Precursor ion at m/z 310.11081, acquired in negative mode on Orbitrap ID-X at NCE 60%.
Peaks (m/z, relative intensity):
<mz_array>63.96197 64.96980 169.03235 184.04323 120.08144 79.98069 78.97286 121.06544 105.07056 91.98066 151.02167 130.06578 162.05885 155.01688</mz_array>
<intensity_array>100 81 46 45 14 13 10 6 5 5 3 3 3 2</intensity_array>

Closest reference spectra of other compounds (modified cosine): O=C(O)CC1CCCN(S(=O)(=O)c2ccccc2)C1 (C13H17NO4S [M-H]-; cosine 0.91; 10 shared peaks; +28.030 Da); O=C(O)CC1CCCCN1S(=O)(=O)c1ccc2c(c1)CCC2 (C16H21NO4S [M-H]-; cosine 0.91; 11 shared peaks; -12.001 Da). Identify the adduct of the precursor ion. [M-H]-. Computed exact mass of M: 311.1191. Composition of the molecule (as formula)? C15H21NO4S. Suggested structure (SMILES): Cc1ccc(C)c(S(=O)(=O)N2CCCC2CCC(=O)O)c1.
